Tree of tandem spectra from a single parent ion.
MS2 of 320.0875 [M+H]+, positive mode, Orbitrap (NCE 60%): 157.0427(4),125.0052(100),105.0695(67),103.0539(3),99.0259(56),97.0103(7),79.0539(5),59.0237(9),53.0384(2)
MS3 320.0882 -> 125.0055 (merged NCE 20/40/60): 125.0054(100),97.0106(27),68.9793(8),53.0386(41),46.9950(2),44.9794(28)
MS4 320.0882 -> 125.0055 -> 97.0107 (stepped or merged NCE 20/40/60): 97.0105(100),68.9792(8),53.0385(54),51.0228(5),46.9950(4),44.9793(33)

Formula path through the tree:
C15H18N3OS2+ -(C9H13N3S)-> C6H5OS+ -(CO)-> C5H5S+
{"formula": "C15H17N3OS2", "smiles": "Cc1cc(C(=O)NNC(=S)NC(C)c2ccccc2)cs1"}
